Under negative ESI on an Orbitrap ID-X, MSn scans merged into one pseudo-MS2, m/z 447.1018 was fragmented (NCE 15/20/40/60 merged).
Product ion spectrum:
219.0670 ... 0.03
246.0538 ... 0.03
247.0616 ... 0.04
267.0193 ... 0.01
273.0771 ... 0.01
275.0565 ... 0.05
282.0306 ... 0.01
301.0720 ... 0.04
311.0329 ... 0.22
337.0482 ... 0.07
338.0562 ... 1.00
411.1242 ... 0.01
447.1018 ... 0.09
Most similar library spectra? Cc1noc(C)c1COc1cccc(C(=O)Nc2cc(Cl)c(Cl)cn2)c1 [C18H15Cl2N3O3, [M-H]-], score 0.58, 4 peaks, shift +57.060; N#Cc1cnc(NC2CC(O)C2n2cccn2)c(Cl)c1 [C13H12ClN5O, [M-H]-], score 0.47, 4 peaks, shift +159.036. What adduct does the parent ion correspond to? [M-H]-. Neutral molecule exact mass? 448.1102. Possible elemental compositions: C12H27Cl2N8O2PS (-0.4 ppm), C24H18ClFN4O2 (-2.6 ppm), C25H16N6OS (-3.5 ppm), C15H28O11S2 (+4.0 ppm); 167 CHNOPSFCl formulas within 5 ppm. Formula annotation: C24H18ClFN4O2. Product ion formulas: 338.0562 C17H11ClN4O2-; 337.0482 C17H10ClN4O2-; 311.0329 C15H8ClN4O2-; 301.0720 C17H9N4O2-; 275.0565 C15H7N4O2-; 247.0616 C14H7N4O-. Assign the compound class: Benzodiazines. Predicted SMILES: c1(Cl)cc(Nc2ncnc3ccc(NC(=O)C=C)cc23)ccc1OCc1cccc(F)c1. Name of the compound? Allitinib.
